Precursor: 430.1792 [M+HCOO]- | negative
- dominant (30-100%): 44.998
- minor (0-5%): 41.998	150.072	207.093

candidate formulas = C16H28ClN7S (-1.4 ppm), C12H26F2N7O3P (+1.9 ppm), C21H24FN3O3 (+2.1 ppm), C18H28ClF4NO (+3.7 ppm); 37 CHNOPSFCl formulas within 5 ppm
formula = C21H24FN3O3
smiles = COc1ccc(CCNC(=O)NCC2CC(=O)N(c3ccc(F)cc3)C2)cc1
instrument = Orbitrap ID-X
collision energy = 60% (normalized)
